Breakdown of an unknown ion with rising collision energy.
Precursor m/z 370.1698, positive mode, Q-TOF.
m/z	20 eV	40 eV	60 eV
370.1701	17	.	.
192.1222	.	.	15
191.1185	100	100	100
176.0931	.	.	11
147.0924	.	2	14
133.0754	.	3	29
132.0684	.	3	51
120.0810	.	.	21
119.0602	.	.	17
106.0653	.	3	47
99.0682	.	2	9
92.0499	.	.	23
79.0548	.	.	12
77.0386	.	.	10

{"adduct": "[M+H]+", "fragments": "191.1185 C11H15N2O+, 147.0924 C9H11N2+, 133.0754 C8H9N2+, 132.0684 C8H8N2+, 119.0602 C7H7N2+, 92.0499 C6H6N+", "formula": "C19H23N5OS", "name": "2,5-dimethyl-N-{[6-(2-methylmorpholin-4-yl)pyridin-3-yl]methyl}thieno[2,3-d]pyrimidin-4-amine", "smiles": "N(Cc1ccc(N2CCOC(C)C2)nc1)c1nc(C)nc2scc(C)c12"}
